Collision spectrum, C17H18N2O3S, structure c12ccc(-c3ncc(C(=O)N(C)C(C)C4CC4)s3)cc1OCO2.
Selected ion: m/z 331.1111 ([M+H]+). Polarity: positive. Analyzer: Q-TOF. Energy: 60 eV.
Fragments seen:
104.0502 14
121.0114 11
122.0076 7
147.0320 5
148.0221 100
165.0012 6
176.0172 24
206.0284 14
